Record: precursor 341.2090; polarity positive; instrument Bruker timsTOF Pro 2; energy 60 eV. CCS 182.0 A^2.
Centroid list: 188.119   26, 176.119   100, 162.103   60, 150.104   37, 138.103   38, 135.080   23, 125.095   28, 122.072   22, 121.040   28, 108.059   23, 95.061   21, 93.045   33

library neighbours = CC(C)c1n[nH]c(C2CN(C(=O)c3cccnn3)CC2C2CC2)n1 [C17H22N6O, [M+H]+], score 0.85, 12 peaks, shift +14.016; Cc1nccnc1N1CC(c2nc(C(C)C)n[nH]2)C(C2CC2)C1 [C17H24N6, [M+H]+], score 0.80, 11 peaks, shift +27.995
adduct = [M+H]+
neutral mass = 340.2012
candidate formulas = C10H26ClFN10 (+0.8 ppm), C20H27F3O (+1.0 ppm), C18H24N6O (+1.7 ppm), C15H25FN6O2 (-1.7 ppm), C14H29FN2O6 (+2.2 ppm); 34 CHNOPSFCl formulas within 10 ppm
formula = C18H24N6O
fragments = 176.119 C10H14N3+, 162.103 C9H12N3+, 138.103 C7H12N3+
smiles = Cc1ccc(C(=O)N2CC(c3nc(C(C)C)n[nH]3)C(C3CC3)C2)nn1
